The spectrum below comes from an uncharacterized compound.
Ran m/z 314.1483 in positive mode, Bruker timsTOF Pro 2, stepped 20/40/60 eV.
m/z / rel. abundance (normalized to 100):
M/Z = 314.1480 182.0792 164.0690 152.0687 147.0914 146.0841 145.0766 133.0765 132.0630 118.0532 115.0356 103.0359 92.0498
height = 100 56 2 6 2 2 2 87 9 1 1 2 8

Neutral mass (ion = [M+H]+): 314.1483 - 1.0073 = 313.1410 Da.
Taking C15H18F3N3O from the 34 candidates at 10 ppm (+2.6 ppm error, RDBE 7).
Assign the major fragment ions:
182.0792 C7H11F3NO+, loss of C8H8N2
152.0687 C6H9F3N+, loss of C9H10N2O
133.0765 C8H9N2+, loss of C7H10F3NO
132.0630 C6H8F2N+, loss of C9H11FN2O
92.0498 C6H6N+, loss of C9H13F3N2O
Fragments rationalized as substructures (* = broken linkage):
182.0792 *CN1CCC(O)(C(F)(F)F)CC1
152.0687 *N1CCC(*)(C(F)(F)F)CC1
133.0765 *c1cnc2c(C)cccn12
We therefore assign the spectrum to Cc1cccn2c(CN3CCC(O)(C(F)(F)F)CC3)cnc12, a compound of formula C15H18F3N3O.
